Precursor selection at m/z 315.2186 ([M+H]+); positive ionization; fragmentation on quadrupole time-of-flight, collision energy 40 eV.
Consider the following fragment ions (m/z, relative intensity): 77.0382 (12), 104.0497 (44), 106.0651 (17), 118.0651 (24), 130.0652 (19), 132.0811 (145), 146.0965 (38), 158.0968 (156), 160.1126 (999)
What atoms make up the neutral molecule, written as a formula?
C18H26N4O
2D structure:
CC(C)c1nnc(CN(C)C2CCCN(c3ccccc3)C2)o1
